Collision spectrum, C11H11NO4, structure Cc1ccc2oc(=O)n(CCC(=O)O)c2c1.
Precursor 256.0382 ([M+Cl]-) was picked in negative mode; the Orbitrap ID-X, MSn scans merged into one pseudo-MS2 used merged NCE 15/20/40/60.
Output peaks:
41.9983, Intensität 22 <CNO->
148.0401, Intensität 100 <C8H6NO2->
220.0611, Intensität 28 <C11H10NO4->
